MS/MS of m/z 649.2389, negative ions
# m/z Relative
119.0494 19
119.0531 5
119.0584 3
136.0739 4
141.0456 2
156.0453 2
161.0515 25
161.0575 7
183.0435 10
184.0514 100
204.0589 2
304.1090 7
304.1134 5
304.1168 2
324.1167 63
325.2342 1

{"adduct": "[2M-H]-", "formula": "C18H16FN3O2", "smiles": "CC(NC(=O)c1c[nH]nc1-c1ccccc1F)c1cccc(O)c1", "instrument": "Bruker timsTOF Pro 2", "collision_energy": "60 eV", "ccs": "242.7"}
